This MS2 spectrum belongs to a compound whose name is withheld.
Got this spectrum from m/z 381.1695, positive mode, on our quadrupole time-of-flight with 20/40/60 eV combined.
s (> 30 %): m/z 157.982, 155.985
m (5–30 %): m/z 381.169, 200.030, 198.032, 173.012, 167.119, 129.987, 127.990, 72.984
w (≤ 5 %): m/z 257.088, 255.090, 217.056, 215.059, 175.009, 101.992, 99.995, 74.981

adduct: [M+H]+
formula: C18H25ClN4O3
smiles: CC(C)Oc1ncc(C(=O)NC(C)(C)c2noc(C(C)(C)C)n2)cc1Cl
